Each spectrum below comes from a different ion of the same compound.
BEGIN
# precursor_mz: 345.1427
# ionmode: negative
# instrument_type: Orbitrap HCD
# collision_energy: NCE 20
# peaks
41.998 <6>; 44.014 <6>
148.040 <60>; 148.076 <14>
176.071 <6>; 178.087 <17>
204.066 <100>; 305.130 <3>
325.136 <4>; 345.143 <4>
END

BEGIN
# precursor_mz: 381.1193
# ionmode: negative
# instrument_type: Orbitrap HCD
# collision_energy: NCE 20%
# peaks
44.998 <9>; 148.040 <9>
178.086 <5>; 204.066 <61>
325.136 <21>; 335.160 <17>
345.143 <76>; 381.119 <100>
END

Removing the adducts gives 346.1500 from 345.1427 as [M-H]-, 346.1499 from 381.1193 as [M+Cl]-.
{"formula": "C16H21F3N2O3", "fragments": "from the [M+Cl]- precursor, 345.143 C16H20F3N2O3-, 325.136 C16H19F2N2O3-, 204.066 C11H10NO3-, 178.086 C10H12NO2-, 148.040 C8H6NO2-", "smiles": "CC(C)C(NC(=O)NC1c2ccccc2OCC1CO)C(F)(F)F"}
